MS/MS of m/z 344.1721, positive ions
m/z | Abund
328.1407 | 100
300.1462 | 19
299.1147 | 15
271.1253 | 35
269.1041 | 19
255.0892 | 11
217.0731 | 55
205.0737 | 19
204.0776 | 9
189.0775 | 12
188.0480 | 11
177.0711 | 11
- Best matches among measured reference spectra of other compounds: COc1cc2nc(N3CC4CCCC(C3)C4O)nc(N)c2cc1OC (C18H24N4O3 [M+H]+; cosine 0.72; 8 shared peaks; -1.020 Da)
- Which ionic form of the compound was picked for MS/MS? [M+H]+
- Formulas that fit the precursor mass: C16H29Cl2F2N (+0.9 ppm), C17H21N5O3 (+1.1 ppm), C17H24ClF2N3 (+6.2 ppm), C13H27ClFN3O4 (-7.5 ppm), C15H31Cl2NO3 (-9.5 ppm); 42 CHNOPSFCl formulas within 10 ppm
- Provide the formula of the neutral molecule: C17H21N5O3
- Report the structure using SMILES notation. COc1cc2nc(N3CCC4(CNC(=O)C4)C3)nc(N)c2cc1OC
- What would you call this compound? 7-(4-amino-6,7-dimethoxyquinazolin-2-yl)-2,7-diazaspiro[4.4]nonan-3-one
- Instrument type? Bruker timsTOF Pro 2
- Which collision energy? 60 eV
- CCS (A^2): 189.9
